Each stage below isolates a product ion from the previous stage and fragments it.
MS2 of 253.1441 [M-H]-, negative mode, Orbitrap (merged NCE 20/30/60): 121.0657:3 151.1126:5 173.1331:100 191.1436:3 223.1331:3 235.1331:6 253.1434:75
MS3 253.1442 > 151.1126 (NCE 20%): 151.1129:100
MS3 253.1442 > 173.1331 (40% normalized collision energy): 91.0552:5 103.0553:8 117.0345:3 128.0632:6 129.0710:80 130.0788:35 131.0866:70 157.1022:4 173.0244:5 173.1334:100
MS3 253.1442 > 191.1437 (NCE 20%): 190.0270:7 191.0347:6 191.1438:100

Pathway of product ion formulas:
C14H21O4- -(C4H6O3)-> C10H15O-
C14H21O4- -(CH4O4)-> C13H17-
C14H21O4- -(CH2O3)-> C13H19O-
FORMULA	C14H22O4
CLASS	Lipids and lipid-like molecules > Prenol lipids > Monoterpenoids
NP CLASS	Terpenoids > Sesquiterpenoids > Cadinane sesquiterpenoids
NAME	Gliocladic acid
SMILES	C(C)(C)C1CCC(CO)=CC1C=C(CO)C(=O)O
REPORTED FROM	Trichoderma virens
